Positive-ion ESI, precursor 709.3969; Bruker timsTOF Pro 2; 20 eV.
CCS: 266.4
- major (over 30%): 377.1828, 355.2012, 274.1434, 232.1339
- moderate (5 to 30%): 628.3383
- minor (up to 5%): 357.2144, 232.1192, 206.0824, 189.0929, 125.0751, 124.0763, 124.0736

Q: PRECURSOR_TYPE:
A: [2M+H]+
Q: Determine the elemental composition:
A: C21H26N2O3
Q: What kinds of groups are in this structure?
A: amide; benzene ring; morpholine
Q: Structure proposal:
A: Cn1cccc1C1COCCN1C(=O)c1cccc(OC2CCCC2)c1
